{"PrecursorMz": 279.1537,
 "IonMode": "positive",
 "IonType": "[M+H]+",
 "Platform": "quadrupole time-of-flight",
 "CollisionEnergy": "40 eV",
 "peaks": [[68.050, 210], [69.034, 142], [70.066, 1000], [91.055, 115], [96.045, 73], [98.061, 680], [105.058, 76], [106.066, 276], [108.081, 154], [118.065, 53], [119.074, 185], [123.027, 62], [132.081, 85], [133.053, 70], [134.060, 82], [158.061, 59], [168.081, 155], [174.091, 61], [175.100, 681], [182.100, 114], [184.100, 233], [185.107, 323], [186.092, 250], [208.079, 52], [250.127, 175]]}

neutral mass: 278.1453
formula: C15H22N2OS
fragments: 185.107 C12H13N2+; 175.100 C11H13NO+; 106.066 C7H8N+; 98.061 C5H8NO+; 70.066 C4H8N+
diagnostic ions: 70.066 = pyrrolinium (proline/pyrrolidine immonium)
rdbe: 6
smiles: CC(C)SCc1cccc(NC(=O)C2CCNC2)c1
name: N-{3-[(propan-2-ylsulfanyl)methyl]phenyl}pyrrolidine-3-carboxamide
